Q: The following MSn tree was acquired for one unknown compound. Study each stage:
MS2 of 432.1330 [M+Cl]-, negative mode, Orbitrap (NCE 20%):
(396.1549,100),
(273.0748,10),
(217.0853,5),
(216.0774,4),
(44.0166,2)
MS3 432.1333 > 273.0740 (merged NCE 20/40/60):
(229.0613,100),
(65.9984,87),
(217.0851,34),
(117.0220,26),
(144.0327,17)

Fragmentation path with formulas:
C21H23ClN3O5- -(C8H12ClO)-> C13H11N3O4-
1. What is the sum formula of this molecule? C21H23N3O5
2. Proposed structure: CCC(Nc1c(Nc2cccc(C(=O)N(C)C)c2O)c(=O)c1=O)c1ccc(C)o1
3. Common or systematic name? Navarixin
